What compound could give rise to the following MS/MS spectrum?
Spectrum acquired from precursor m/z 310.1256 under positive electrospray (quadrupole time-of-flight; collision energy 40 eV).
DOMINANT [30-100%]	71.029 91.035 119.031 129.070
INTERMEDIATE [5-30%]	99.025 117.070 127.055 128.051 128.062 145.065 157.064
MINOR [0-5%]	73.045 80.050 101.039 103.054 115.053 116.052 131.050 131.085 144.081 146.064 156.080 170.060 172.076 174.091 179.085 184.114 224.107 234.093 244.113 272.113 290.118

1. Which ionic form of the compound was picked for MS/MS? [M+H]+
2. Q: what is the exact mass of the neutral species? 309.1176
3. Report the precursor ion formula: C16H18F2NO3+
4. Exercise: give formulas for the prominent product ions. 119.031 C5H5F2O+; 91.035 C4H5F2+; 71.029 C4H4F+
5. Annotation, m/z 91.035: C4H5F2+
6. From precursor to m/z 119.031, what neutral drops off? C11H13NO2
7. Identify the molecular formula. C16H17F2NO3
8. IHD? 8
9. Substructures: carboxylic acid, amide, benzene ring, pyrrolidine
10. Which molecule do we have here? rac-(3R,4S)-1-[1-(difluoromethyl)cyclopropanecarbonyl]-4-phenylpyrrolidine-3-carboxylic acid
11. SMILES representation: O=C(O)C1CN(C(=O)C2(C(F)F)CC2)CC1c1ccccc1
